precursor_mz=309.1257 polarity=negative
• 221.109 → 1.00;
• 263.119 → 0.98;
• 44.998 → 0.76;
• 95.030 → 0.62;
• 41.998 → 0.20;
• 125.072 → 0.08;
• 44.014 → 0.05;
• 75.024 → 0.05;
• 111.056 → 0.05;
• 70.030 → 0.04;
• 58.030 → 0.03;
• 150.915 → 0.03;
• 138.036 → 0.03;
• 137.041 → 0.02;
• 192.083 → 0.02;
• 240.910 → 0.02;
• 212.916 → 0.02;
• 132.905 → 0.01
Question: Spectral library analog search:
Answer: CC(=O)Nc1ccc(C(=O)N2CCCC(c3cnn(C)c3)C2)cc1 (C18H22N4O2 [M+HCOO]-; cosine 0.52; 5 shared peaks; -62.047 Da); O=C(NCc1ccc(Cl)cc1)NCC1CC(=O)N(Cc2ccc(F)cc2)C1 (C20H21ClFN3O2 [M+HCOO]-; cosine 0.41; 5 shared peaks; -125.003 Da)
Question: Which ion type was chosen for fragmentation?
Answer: [M+HCOO]-
Question: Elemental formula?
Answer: C14H17FN2O2
Question: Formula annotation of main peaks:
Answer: 263.119 C14H16FN2O2-, 221.109 C12H14FN2O-, 125.072 C6H9N2O-, 95.030 C6H4F-, 41.998 CNO-
Question: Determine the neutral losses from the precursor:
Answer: CH2O2 (formic acid from the adduct) to 263.119
Question: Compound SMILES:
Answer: CC(=O)N1CCC(NC(=O)c2ccc(F)cc2)CC1
Question: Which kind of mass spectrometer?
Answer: Orbitrap ID-X, MSn scans merged into one pseudo-MS2
Question: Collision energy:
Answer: stepped or merged NCE 15/20/40/60
